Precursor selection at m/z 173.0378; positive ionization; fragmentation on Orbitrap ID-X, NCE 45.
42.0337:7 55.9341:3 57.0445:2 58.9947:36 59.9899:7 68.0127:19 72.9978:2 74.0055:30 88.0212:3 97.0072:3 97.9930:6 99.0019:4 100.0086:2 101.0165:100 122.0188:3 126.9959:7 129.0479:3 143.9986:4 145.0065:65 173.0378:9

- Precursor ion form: [M+H]+
- What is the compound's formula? C6H8N2O2S
- What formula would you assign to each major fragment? 145.0065 C4H5N2O2S+, 126.9959 C4H3N2OS+, 101.0165 C3H5N2S+, 97.9930 C3H2N2S+, 42.0337 C2H4N+
- Which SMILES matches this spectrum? CCNc1ncc(C(=O)O)s1
- State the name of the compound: 2-(ethylamino)-1,3-thiazole-5-carboxylic acid
